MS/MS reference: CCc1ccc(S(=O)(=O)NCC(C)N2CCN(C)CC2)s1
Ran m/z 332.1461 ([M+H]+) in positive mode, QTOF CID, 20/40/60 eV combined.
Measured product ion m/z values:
332.147:100[C14H26N3O2S2+] 174.989:29[C6H7O2S2+] 141.139:11[C8H17N2+] 127.123:9[C7H15N2+] 127.022:8 101.108:13[C5H13N2+] 99.027:18[C5H7S+] 98.097:6[C6H12N+] 98.084:4[C5H10N2+] 84.081:4[C5H10N+] 77.039:6 70.066:6[C4H8N+]
CCS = 175.3
